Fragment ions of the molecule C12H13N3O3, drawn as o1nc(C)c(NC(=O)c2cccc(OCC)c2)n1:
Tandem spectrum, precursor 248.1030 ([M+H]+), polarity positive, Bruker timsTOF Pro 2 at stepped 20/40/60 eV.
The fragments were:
65.039, 2; 77.039, 12; 91.055, 8; 93.034, 7; 121.029, 7; 121.065, 20; 149.060, 100; 248.103, 3
CCS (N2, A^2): 155.7
